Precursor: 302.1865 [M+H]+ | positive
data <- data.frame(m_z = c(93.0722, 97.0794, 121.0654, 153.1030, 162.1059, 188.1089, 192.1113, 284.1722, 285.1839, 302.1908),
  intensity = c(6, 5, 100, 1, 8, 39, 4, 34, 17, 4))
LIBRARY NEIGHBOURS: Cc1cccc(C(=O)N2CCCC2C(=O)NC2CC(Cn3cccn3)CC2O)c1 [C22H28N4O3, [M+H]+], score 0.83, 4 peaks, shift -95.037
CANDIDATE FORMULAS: C9H25ClFN7O (-0.3 ppm), C17H23N3O2 (+0.7 ppm), C12H24ClN7 (+3.5 ppm), C16H28ClNO2 (-5.4 ppm); 15 CHNOPSFCl formulas within 10 ppm
FORMULA: C17H23N3O2
FRAGMENTS: 285.1839 C17H23N3O+; 188.1089 C12H14NO+; 162.1059 C11H14O+; 121.0654 C8H9O+; 93.0722 C7H9+
SMILES: C(O)c1ccc(CNC2CCOC2c2cnn(C)c2C)cc1
INSTRUMENT: Bruker timsTOF Pro 2
COLLISION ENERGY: 20 eV
CCS: 197.1
